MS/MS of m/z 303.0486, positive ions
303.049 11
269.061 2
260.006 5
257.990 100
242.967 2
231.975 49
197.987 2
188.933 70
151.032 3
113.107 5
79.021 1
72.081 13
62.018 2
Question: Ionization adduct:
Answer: [M+H]+
Question: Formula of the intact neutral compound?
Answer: C13H16Cl2N2S
Question: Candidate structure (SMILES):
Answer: C1CN(CC)CCN1C(=S)c1ccc(Cl)c(Cl)c1
Question: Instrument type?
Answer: Orbitrap ID-X
Question: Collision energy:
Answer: NCE 30%
